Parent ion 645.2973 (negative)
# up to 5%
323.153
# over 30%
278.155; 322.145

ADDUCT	[2M-H]-
FORMULA	C20H21NO3
FRAGMENTS	322.145 C20H20NO3-; 278.155 C19H20NO-
RDBE	11
SMILES	c1ccc(C(C)C(=O)O)cc1NC(=O)C1CCCc2ccccc21
INSTRUMENT	Bruker timsTOF Pro 2
COLLISION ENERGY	20 eV
CCS	249.3
